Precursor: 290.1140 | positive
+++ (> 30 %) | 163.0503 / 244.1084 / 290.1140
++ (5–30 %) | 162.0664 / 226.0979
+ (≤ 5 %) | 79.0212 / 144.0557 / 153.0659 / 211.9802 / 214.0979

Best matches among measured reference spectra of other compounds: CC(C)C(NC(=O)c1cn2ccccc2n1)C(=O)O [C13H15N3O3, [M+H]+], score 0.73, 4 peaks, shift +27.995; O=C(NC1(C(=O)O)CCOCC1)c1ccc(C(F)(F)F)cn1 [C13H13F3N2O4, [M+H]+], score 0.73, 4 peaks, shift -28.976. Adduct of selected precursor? [M+H]+. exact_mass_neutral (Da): 289.1063. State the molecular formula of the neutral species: C14H15N3O4. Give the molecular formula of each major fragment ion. 244.1084 C13H14N3O2+; 226.0979 C13H12N3O+; 162.0664 C8H8N3O+. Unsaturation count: 9. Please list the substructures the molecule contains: carboxylic acid; amide; pyridine; imidazole. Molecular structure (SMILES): OC(=O)C1(NC(=O)c2cn3ccccc3n2)CCOCC1. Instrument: Orbitrap ID-X. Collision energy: NCE 20%.
